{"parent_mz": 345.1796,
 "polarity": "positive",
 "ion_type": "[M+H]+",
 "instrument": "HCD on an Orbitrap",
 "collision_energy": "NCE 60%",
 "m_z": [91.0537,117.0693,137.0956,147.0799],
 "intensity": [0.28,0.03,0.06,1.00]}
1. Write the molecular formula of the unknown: C19H24N2O4
2. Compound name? 4-[1-(4-propylbenzoyl)piperidin-4-yl]morpholine-3,5-dione
3. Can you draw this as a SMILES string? CCCc1ccc(C(=O)N2CCC(N3C(=O)COCC3=O)CC2)cc1
